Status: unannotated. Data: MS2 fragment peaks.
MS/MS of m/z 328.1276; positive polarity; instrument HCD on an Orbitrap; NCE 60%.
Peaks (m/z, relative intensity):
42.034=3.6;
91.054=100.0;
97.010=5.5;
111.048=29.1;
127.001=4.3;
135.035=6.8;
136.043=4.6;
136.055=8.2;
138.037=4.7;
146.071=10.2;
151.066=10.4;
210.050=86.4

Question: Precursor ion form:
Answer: [M+H]+
Question: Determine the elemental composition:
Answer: C18H18FN3S
Question: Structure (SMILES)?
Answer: Cc1nnc(SCCCc2ccccc2)n1-c1ccc(F)cc1
